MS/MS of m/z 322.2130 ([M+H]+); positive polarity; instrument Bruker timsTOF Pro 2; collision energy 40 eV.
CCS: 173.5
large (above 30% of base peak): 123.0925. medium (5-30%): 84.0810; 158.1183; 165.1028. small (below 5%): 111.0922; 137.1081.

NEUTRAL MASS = 321.2052
PRECURSOR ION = C17H28N3O3+
FRAGMENTS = 158.1183 C8H16NO2+, 123.0925 C7H11N2+, 84.0810 C5H10N+
DIAGNOSTIC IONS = 84.0810 = tetrahydropyridinium (piperidine type)
FORMULA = C17H27N3O3
RDBE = 6
GROUPS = ester; amide; methoxy; piperidine; pyrazole
SMILES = COC(=O)CC1CCCCN1C(=O)CCc1c(C)nn(C)c1C
